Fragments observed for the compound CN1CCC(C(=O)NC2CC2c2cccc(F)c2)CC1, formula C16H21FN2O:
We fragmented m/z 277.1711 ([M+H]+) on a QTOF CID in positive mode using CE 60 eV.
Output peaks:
mass/charge | RelativeIntensity | Annotation
135.060 | 0.19 | C9H8F+
133.045 | 0.50 | C9H6F+
126.092 | 0.33 | C7H12NO+
115.055 | 0.78 | C9H7+
109.045 | 0.62 | C7H6F+
108.081 | 0.92 | C7H10N+
107.073 | 0.33 | C7H9N+
106.066 | 0.23 | C7H8N+
98.096 | 0.63 | C6H12N+
98.060 | 0.20 | C5H8NO+
96.081 | 0.37 | C6H10N+
93.057 | 1.00 | C6H7N+
92.050 | 0.14 | C6H6N+
82.065 | 0.30 | C5H8N+
79.054 | 0.09 | C6H7+
70.065 | 0.40 | C4H8N+
